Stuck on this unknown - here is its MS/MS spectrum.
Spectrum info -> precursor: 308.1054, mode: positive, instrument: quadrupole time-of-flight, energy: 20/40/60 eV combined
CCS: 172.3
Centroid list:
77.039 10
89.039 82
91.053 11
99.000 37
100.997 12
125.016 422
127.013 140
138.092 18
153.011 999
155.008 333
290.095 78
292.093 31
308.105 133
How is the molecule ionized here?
[M+H]+
Determine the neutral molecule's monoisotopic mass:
307.0975
State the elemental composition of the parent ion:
C16H19ClNO3+
Note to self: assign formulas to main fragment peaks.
290.095 C16H17ClNO2+, 153.011 C8H6ClO+, 125.016 C7H6Cl+, 89.039 C7H5+
Assignment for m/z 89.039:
C7H5+
What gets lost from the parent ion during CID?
H2O (water) to 290.095
Which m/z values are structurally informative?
125.016 = chlorobenzyl
Candidate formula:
C16H18ClNO3
double_bond_equivalents:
8
Present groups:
carboxylic acid; amide; benzene ring; piperidine; aryl chloride
Structural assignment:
Cc1cc(Cl)ccc1C(=O)N1CCC2(CC1)CC2C(=O)O
